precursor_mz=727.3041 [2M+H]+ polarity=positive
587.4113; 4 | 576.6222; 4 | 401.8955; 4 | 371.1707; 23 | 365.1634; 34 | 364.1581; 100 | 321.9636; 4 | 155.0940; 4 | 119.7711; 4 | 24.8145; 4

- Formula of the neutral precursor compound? C22H21NO4
- SMILES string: COc1ccc(CN(C(=O)c2cc(=O)c3cc(C)ccc3o2)C2CC2)cc1
- Instrument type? Bruker timsTOF Pro 2
- Collision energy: 20 eV
- CCS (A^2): 257.7
